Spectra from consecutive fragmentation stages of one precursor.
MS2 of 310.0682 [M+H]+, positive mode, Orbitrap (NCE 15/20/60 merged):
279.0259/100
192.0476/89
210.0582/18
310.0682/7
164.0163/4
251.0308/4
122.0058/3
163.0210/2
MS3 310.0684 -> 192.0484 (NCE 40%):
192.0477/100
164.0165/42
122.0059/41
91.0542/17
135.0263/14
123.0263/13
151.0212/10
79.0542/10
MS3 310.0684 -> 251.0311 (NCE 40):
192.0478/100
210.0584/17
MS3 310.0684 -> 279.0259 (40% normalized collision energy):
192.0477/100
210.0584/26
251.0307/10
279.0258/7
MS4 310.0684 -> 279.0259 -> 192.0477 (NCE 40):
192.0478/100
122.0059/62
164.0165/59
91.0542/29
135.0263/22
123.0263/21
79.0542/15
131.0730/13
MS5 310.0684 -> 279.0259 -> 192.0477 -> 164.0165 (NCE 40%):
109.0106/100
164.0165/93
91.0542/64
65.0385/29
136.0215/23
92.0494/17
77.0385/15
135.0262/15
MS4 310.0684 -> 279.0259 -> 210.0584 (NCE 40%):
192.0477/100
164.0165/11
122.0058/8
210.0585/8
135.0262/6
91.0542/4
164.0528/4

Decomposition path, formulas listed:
C13H16N3O2S2+ -(C2H5NO)-> C11H11N2OS2+
C13H16N3O2S2+ -(CH5N)-> C12H11N2O2S2+
Formula	C13H15N3O2S2
Name	N-methyl-2-[(4-oxo-5,6,7,8-tetrahydro-3H-[1]benzothiolo[2,3-d]pyrimidin-2-yl)sulfanyl]acetamide
Smiles	CNC(=O)CSc1nc2sc3c(c2c(=O)[nH]1)CCCC3
